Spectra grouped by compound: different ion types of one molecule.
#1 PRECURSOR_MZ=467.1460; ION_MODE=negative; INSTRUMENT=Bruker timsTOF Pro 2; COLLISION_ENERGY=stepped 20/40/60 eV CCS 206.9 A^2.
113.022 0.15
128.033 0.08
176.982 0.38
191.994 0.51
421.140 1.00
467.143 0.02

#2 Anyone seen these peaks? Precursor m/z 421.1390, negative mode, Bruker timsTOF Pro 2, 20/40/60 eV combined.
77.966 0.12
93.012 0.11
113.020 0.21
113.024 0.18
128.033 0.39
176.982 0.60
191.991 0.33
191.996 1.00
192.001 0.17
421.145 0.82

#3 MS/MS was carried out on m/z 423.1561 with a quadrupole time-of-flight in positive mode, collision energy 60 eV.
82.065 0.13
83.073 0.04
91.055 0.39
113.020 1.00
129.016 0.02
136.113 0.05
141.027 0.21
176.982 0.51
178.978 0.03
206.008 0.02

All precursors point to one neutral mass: 422.1478 from 467.1460 as [M+HCOO]-, 422.1463 from 421.1390 as [M-H]-, 422.1488 from 423.1561 as [M+H]+.
State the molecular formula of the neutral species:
C21H24F2N2O3S
What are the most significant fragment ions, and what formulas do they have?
from the [M-H]- precursor, 176.982 C6H3F2O2S-, 77.966 NO2S-
Give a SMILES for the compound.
C(CNC(=O)C1CCN(S(=O)(=O)c2ccc(F)c(F)c2)CC1)Cc1ccccc1
